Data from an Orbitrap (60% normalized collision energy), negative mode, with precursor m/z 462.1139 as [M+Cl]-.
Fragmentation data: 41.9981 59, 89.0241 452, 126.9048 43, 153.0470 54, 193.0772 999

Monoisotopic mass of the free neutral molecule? 427.1445. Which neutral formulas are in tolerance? C24H18FN5O2 (+0.1 ppm), C14H24F3N7OS2 (+2.1 ppm), C20H27Cl2F4N (-2.7 ppm); 92 CHNOPSFCl formulas within 5 ppm. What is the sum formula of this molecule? C24H18FN5O2. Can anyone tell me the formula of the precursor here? C24H18ClFN5O2-. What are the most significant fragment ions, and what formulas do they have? 193.0772 C13H9N2-, 153.0470 C7H6FN2O-, 41.9981 CNO-. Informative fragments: 41.9981 = cyanate. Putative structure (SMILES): N#CCCn1cc(C(=O)Nc2ccc(F)c(C(N)=O)c2)c(-c2cccc3ccccc23)n1.
